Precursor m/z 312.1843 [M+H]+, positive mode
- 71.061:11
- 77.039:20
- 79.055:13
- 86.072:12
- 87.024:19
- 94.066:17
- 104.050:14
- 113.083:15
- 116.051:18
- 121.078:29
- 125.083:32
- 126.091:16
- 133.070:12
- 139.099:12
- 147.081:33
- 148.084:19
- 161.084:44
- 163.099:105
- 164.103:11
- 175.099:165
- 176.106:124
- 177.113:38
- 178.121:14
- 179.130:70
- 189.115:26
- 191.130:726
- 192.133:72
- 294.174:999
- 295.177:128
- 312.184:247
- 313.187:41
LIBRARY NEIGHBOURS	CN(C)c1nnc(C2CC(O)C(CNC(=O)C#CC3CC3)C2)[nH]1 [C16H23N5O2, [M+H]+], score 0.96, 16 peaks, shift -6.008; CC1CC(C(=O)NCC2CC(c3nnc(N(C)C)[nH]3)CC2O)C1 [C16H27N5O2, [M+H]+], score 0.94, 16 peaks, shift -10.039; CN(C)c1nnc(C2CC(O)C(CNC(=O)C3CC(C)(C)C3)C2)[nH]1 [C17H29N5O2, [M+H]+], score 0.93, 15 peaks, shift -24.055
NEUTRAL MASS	311.1758
FORMULA	C14H22FN5O2
FRAGMENTS	294.174 C14H21FN5O+
SMILES	CN(C)c1nnc(C2CC(O)C(CNC(=O)C3(F)CC3)C2)[nH]1
INSTRUMENT	Bruker timsTOF Pro 2
COLLISION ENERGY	stepped 20/40/60 eV
